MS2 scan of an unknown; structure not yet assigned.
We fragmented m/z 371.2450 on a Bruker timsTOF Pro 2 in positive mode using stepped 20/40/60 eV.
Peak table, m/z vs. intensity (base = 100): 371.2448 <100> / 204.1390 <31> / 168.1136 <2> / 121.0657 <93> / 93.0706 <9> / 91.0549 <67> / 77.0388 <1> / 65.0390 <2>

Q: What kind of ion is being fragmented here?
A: [M+H]+
Q: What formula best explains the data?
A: C21H30N4O2
Q: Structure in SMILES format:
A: COc1ccccc1CN1CCCC(n2ncc(N(C)C(C)C)cc2=O)C1
